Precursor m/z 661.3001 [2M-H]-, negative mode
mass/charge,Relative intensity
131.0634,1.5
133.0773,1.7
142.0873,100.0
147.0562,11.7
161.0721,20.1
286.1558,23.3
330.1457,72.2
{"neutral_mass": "331.1532", "formula": "C17H21N3O4", "groups": "carboxylic acid, amide, benzene ring, imidazole", "smiles": "Cn1c(=O)n(CC(=O)NC2(C(=O)O)CCCCC2)c2ccccc21", "instrument": "Bruker timsTOF Pro 2", "collision_energy": "60 eV", "ccs": "246.8"}
